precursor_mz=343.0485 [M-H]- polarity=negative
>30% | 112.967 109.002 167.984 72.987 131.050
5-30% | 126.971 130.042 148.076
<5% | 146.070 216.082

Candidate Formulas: C13H11F3N4O2S (+0.9 ppm), C12H18F2O5S2 (-1.7 ppm), C13H14FN2O6P (-4.6 ppm), C10H17F5O3S2 (+5.4 ppm), C15H10ClFN6O (-9.0 ppm); 122 CHNOPSFCl formulas within 10 ppm
Formula: C13H11F3N4O2S
Precursor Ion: C13H10F3N4O2S-
Smiles: O=C(Nc1nnc(C(F)(F)F)s1)NC1CCc2c(O)cccc21
Instrument: Bruker timsTOF Pro 2
Collision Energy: 60 eV
Ccs: 177.2
